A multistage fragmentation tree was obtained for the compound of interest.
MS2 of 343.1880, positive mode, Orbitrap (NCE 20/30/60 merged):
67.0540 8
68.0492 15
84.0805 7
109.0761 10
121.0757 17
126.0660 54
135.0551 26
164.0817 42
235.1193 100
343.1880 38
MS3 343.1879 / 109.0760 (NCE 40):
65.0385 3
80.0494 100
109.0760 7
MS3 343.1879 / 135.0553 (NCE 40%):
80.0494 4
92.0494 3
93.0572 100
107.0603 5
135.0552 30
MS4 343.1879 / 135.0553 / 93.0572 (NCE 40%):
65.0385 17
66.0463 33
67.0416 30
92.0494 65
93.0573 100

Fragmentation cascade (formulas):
C17H23N6O2+, minus C11H14N4O2 gives C6H9N2+
C17H23N6O2+, minus C10H16N4O gives C7H7N2O+, minus CNO gives C6H7N+
- Identify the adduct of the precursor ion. [M+H]+
- State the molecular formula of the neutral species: C17H22N6O2
- In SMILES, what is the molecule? n1(C2CCN(C(=O)NCc3ccncc3)CC2)nc(C2CC2)[nH]c1=O
